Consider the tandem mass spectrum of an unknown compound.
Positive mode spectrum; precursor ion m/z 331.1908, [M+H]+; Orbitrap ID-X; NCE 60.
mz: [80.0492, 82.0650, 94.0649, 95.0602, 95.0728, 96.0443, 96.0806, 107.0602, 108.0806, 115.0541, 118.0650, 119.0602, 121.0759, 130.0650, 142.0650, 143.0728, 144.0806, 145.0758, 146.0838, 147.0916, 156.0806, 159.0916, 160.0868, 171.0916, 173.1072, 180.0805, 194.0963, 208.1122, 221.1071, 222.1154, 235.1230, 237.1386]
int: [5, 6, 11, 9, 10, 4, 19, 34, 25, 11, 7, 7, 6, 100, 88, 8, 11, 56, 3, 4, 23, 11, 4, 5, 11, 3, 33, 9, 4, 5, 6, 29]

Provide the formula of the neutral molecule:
C21H22N4
Putative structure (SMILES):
c1ccc(N2CC3CCN(Cc4ccnc5ccccc45)C3C2)nc1
Substance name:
4-{[5-(pyridin-2-yl)-octahydropyrrolo[2,3-c]pyrrol-1-yl]methyl}quinoline
